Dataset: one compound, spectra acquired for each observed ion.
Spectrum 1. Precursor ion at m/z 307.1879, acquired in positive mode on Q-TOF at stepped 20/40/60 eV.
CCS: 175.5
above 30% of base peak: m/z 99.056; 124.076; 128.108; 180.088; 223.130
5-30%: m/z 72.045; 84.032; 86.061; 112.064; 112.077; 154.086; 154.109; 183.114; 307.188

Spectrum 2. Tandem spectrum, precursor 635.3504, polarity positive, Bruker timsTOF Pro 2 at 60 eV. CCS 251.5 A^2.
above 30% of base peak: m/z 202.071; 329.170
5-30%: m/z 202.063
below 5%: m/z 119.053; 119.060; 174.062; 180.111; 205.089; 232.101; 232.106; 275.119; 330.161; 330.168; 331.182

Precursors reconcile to 306.1806 from 307.1879 as [M+H]+, 306.1806 from 635.3504 as [2M+Na]+.
Q: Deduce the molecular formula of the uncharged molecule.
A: C14H22N6O2
Q: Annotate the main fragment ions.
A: from the [M+H]+ precursor, 223.130 C9H15N6O+, 180.088 C7H10N5O+, 128.108 C7H14NO+, 124.076 C7H10NO+, 99.056 C4H7N2O+
Q: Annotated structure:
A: O=C(NCc1nnnn1CC1CC1)N1CCOCC1C1CC1
